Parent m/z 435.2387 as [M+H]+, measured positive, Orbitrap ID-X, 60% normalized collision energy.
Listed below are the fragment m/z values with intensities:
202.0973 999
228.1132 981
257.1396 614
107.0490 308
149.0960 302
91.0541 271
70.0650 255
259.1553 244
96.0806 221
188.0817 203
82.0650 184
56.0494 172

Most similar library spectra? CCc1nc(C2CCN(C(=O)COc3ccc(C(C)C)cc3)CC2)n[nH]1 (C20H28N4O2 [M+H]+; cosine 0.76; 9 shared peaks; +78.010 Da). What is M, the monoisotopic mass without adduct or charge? 434.2318. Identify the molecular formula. C25H30N4O3. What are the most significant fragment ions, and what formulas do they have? 257.1396 C14H17N4O+; 228.1132 C13H14N3O+; 202.0973 C11H12N3O+. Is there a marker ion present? 91.0541 = benzyl/tropylium. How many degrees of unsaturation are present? 13. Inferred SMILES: CC(C)c1ccc(OCC(=O)N2CCC(c3nn(C)c(=O)n3-c3ccccc3)CC2)cc1.
